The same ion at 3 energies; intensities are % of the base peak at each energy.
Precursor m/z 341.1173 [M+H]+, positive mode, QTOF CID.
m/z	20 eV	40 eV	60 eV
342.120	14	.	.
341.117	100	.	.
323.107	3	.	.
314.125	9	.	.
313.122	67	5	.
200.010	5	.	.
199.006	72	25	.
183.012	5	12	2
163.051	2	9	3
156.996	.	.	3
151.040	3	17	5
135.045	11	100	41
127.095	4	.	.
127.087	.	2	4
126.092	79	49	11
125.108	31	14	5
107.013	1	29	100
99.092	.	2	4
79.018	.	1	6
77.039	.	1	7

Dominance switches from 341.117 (C15H21N2O5S+) to 107.013 (C6H3O2+) across the collision energy range.
FORMULA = C15H20N2O5S
SMILES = CN1CCN(S(=O)(=O)c2ccc3c(c2)OCCO3)C(C)(C)C1=O
NAME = 4-(2,3-dihydro-1,4-benzodioxine-6-sulfonyl)-1,3,3-trimethylpiperazin-2-one
